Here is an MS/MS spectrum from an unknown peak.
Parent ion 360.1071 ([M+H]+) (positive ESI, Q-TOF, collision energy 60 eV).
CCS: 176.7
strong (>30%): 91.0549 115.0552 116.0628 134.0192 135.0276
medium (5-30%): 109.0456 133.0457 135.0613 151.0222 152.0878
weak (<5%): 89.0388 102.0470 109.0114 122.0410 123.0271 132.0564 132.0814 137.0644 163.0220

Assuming [M+H]+, what neutral mass results? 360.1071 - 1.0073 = 359.0998 Da.
10 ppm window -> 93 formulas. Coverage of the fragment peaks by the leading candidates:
C19H18FNO3S +1.9 ppm, 100%
C14H13F4N5O2 -2.0 ppm, 100%
C11H14FN7O6 +2.4 ppm, 100%
C17H20F3NS2 +2.5 ppm, 100%
Tie-break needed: C19H18FNO3S = C14H13F4N5O2 on fragment coverage. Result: C19H18FNO3S (+1.9 ppm, RDBE 11).
Breaking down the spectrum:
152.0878 C9H11FN+, loss of C10H8O3S
135.0613 C9H8F+, loss of C10H11NO3S
133.0457 C9H6F+, loss of C10H13NO3S
109.0456 C7H6F+, loss of C12H13NO3S; fluorobenzyl
Taken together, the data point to N-[1-(2-fluorophenyl)cyclopropyl]-1,1-dioxo-3,4-dihydro-2H-1lambda6-benzothiopyran-4-carboxamide (C19H18FNO3S; O=C(NC1(c2ccccc2F)CC1)C1CCS(=O)(=O)c2ccccc21).
